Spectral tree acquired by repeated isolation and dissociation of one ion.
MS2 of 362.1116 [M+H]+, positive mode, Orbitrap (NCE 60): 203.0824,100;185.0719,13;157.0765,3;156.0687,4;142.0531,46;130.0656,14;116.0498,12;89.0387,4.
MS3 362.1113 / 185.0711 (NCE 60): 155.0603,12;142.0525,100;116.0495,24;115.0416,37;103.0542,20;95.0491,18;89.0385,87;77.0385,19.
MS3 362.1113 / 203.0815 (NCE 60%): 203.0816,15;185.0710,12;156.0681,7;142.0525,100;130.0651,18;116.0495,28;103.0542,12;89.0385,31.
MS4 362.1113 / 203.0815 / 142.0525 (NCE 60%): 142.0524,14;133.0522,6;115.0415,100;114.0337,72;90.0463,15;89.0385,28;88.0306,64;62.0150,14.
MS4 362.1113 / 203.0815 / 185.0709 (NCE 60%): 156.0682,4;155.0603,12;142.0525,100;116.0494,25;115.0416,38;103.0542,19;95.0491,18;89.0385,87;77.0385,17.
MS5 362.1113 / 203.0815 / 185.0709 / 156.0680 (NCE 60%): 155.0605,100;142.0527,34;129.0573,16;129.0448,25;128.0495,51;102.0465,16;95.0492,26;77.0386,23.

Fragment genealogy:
C18H15F3N3O2+, minus C7H6F3NO gives C11H9N2O+
1. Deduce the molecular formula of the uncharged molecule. C18H14F3N3O2
2. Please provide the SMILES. Cc1cc(C(=O)Nc2ccc(OC(F)F)c(F)c2)nn1-c1ccccc1
